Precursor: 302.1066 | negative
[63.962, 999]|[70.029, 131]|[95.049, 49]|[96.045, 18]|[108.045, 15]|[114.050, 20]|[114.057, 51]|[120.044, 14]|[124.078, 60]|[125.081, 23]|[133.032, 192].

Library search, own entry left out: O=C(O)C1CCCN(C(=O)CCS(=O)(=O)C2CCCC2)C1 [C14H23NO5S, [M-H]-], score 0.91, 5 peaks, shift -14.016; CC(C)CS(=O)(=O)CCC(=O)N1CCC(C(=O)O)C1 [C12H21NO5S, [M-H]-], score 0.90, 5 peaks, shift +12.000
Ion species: [M-H]-
Which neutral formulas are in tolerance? C13H21NO5S (-0.6 ppm), C12H19FN3O3P (-3.1 ppm), C9H21NO10 (-8.8 ppm); 37 CHNOPSFCl formulas within 10 ppm
Top-ranked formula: C13H21NO5S
Elucidated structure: O=C(O)C1CCN(C(=O)CCS(=O)(=O)C2CCCC2)C1
Which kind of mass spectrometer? Bruker timsTOF Pro 2
Energy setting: 60 eV
Collision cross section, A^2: 188.8
